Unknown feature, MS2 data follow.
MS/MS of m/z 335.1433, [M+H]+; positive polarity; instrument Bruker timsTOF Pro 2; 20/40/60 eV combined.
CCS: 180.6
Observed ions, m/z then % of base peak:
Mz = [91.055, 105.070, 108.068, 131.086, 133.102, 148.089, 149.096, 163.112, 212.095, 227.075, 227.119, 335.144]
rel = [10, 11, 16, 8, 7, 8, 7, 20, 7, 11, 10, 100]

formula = C17H22N2O3S
smiles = COc1cc(C)c(S(=O)(=O)Nc2ncccc2C)cc1C(C)C
